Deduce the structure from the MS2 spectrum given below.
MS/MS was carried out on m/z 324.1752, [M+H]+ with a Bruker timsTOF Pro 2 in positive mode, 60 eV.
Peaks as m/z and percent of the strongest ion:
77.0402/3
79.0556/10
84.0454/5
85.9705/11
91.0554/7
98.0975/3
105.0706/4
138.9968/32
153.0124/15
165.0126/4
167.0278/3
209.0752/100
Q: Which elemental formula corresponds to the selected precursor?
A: C16H26N3O2S+
Q: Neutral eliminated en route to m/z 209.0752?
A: C6H13NO
Q: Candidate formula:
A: C16H25N3O2S
Q: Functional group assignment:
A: urea, morpholine, thiazole
Q: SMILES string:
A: O=C(Nc1nc2c(s1)CCCCCC2)N1CC(C)OC(C)C1
Q: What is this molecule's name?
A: (2R,6S)-N-{4H,5H,6H,7H,8H,9H-cycloocta[d][1,3]thiazol-2-yl}-2,6-dimethylmorpholine-4-carboxamide
